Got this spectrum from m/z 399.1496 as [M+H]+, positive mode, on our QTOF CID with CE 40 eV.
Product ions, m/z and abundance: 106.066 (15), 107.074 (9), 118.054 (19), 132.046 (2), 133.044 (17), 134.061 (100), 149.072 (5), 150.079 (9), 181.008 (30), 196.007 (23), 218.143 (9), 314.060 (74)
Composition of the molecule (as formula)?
C20H22N4O3S
Structure, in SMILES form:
Cc1cc(C(=O)NC2CCCC2)ccc1NS(=O)(=O)c1c[nH]c2ncccc12
